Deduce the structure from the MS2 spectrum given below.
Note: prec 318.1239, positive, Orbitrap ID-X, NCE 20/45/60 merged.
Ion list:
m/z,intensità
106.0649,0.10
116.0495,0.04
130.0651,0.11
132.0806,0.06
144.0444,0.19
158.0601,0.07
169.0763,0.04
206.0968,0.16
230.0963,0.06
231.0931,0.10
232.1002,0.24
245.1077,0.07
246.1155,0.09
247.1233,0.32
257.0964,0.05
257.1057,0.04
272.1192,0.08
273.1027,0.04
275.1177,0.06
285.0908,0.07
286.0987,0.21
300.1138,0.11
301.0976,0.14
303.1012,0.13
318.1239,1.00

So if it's [M+H]+, the molecule itself is 318.1239 - 1.0073 = 317.1166 Da.
At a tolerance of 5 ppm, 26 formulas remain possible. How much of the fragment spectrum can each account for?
C10H17FN7O2P +0.3 ppm, 98%
C19H15N3O2 +0.6 ppm, 98%
C9H13F2N9O2 +1.9 ppm, 98%
Parsimony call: C19H15N3O2 (+0.6 ppm, RDBE 14) beats C9H13F2N9O2, which covers the fragments equally but needs more heteroatom kinds.
Fragment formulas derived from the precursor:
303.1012 C18H13N3O2+, loss of a methyl radical (CH3)
301.0976 C19H13N2O2+, loss of ammonia (H3N)
300.1138 C19H14N3O+, loss of water (H2O)
286.0987 C18H12N3O+, loss of CH4O
247.1233 C17H15N2+, loss of C2HNO2
232.1002 C16H12N2+, loss of C3H4NO2
231.0931 C16H11N2+, loss of C3H5NO2
144.0444 C9H6NO+, loss of C10H10N2O
130.0651 C9H8N+, loss of C10H8N2O2; indolylmethyl (quinolinium)
Assigned: CP21R7 / C19H15N3O2 / Cn1cc(C2=C(c3cccc(N)c3)C(=O)NC2=O)c2ccccc21
